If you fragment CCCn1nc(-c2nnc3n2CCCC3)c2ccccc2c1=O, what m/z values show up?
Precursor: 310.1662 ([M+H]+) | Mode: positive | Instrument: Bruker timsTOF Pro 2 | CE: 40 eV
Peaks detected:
strong (>30%): 268.120 [C14H14N5O+] 310.167 [C17H20N5O+]
medium (5-30%): 198.067 227.081 [C11H9N5O+]
weak (<5%): 128.050 130.029 [C8H4NO+] 154.029 [C10H4NO+] 171.056 [C10H7N2O+] 172.052 187.063 211.111 238.099 239.106 240.114 253.106
CCS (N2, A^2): 176.5
